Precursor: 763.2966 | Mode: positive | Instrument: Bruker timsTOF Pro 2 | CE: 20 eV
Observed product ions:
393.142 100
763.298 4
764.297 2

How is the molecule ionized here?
[2M+Na]+
Monoisotopic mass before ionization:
370.1529
Which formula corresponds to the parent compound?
C20H22N2O5
Main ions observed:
393.142 C20H22N2NaO5+
